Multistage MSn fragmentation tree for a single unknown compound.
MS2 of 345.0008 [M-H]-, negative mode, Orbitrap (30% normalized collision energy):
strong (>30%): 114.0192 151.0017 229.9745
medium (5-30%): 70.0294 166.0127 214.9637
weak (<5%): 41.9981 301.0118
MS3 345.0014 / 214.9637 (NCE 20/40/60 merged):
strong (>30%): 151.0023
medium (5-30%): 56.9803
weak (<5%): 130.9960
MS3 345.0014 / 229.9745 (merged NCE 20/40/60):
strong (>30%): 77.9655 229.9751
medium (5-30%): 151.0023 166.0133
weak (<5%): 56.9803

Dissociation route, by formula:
C12H10FN2O5S2-, minus C4H6N2O3 gives C8H4FO2S2-
Question: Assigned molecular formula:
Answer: C12H11FN2O5S2
Question: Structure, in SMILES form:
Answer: NC(=O)CC(NS(=O)(=O)c1cc2cc(F)ccc2s1)C(=O)O
